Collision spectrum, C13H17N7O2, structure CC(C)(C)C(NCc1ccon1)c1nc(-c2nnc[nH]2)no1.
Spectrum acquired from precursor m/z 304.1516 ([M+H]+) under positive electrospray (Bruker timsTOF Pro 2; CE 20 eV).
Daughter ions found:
30-100%: 86.0977 [C5H12N+] | 5-30%: 219.0625	69.0710 [C5H9+]
CCS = 196.7
